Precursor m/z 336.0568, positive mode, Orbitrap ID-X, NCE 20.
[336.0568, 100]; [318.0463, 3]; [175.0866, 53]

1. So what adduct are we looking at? [M+H]+
2. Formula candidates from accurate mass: C15H14ClN3O2S (0.0 ppm), C21H6FN3O (+0.1 ppm), C9H13ClF3N3O5 (-0.2 ppm), C13H7F6N3O (+0.6 ppm), C10H17ClF3N3S2 (-2.8 ppm); 48 CHNOPSFCl formulas within 5 ppm
3. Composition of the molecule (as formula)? C15H14ClN3O2S
4. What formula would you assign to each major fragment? 175.0866 C10H11N2O+
5. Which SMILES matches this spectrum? Cn1cc(-c2ccco2)nc1CCNC(=O)c1ccc(Cl)s1
